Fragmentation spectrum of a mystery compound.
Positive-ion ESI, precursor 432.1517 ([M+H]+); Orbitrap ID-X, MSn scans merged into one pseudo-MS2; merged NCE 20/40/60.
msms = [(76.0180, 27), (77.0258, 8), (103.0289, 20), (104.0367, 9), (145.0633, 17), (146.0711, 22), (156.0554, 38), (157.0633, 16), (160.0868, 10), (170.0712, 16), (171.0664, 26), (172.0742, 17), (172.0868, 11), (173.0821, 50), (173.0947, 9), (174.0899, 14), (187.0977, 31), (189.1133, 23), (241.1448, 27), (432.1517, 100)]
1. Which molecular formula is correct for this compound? C20H25N5O2S2
2. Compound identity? (Chimeric precursor selection)
3. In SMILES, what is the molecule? O=S(=O)(c1cccs1)N1CCCC2(C1)Nc1cccnc1N=C2NC1CCCC1
